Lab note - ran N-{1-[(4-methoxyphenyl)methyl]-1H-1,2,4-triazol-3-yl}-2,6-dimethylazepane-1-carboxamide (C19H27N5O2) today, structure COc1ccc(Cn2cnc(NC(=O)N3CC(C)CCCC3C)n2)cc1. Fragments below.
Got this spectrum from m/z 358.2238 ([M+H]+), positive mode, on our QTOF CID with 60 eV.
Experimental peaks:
77.039 | 0.12; 78.047 | 0.09; 91.055 | 0.12; 106.042 | 0.03; 121.065 | 1.00
Ion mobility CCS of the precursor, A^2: 195.6
